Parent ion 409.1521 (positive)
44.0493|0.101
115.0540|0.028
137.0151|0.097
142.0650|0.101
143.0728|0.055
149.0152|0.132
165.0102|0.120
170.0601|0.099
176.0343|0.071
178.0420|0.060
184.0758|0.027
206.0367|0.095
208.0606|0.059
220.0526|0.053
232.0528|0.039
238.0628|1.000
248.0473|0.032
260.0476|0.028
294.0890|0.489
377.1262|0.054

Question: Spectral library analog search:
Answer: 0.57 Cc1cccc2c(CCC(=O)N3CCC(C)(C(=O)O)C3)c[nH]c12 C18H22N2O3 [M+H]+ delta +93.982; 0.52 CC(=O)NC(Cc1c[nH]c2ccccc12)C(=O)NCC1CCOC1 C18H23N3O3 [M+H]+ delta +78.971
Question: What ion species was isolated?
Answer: [M+H]+
Question: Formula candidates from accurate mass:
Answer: C20H25ClN2O5 (-0.9 ppm), C11H27ClF2N8S2 (-2.1 ppm), C10H24F3N8O2PS (+3.8 ppm); 86 CHNOPSFCl formulas within 5 ppm
Question: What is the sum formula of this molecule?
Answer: C20H25ClN2O5
Question: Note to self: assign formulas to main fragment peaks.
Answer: 294.0890 C15H17ClNO3+, 238.0628 C12H13ClNO2+, 44.0493 C2H6N+
Question: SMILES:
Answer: CCOC(=O)C1=C(COCCN)NC(C)=C(C(=O)OC)C1c1ccccc1Cl
Question: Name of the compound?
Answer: Levamlodipine
Question: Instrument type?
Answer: Orbitrap ID-X
Question: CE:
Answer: stepped or merged NCE 15/20/60
